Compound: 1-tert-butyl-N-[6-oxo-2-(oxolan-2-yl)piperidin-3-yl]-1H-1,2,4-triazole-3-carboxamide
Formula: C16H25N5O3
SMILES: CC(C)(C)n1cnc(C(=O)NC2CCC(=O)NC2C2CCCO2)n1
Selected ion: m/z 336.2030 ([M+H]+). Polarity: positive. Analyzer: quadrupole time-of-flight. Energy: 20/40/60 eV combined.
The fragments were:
mz,intensity,formula
84.045,8,C4H6NO+
85.065,3,C5H9O+
95.086,3,C7H11+
96.020,15,C3H2N3O+
98.060,4,C5H8NO+
113.046,12,C3H5N4O+
123.081,9,C8H11O+
126.092,3,C7H12NO+
150.092,7,C9H12NO+
151.073,9,
168.102,15,C9H14NO2+
211.108,6,C10H15N2O3+
262.130,59,C12H16N5O2+
280.141,100,C12H18N5O3+
318.193,6,C16H24N5O2+
336.203,14,C16H26N5O3+
